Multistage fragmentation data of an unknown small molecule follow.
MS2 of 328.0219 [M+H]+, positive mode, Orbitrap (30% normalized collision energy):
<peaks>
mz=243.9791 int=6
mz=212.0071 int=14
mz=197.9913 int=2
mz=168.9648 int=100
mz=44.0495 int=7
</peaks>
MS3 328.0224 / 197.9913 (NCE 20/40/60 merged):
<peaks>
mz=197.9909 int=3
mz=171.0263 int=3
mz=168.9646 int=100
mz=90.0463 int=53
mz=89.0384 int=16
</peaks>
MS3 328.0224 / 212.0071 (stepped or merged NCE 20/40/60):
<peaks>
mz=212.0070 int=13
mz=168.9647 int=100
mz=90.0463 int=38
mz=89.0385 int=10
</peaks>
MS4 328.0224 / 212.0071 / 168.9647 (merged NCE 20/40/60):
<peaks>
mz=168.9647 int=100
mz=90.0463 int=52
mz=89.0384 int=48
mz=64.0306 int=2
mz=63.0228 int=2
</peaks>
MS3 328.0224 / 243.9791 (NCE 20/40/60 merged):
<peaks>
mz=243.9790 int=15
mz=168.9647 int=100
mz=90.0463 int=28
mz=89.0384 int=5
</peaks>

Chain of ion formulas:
C11H15BrN5S+, minus C3H6N4S gives C8H9BrN+
C11H15BrN5S+, minus C2H4N4S gives C9H11BrN+, minus C2H5N gives C7H6Br+
C11H15BrN5S+, minus C2H4N4 gives C9H11BrNS+
1. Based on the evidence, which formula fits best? C11H14BrN5S
2. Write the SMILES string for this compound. c1(SCCNCc2ccc(Br)cc2)nnnn1C
